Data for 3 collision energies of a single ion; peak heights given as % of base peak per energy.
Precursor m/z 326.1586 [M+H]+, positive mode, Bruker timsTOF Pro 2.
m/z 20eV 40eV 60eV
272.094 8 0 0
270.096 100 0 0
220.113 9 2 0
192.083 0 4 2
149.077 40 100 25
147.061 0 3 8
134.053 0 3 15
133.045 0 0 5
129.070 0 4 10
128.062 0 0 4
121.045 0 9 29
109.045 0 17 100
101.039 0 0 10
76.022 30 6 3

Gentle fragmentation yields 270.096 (C13H17FNO2S+) as the main ion, while stronger fragmentation makes 109.045 (C7H6F+) the main ion.
1. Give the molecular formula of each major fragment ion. 270.096 C13H17FNO2S+, 149.077 C10H10F+, 134.053 C9H7F+, 121.045 C8H6F+, 109.045 C7H6F+, 76.022 C2H6NS+
2. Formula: C17H24FNO2S
3. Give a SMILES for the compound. CC(C)(C)S(=O)CCNC(=O)C1(c2cccc(F)c2)CCC1
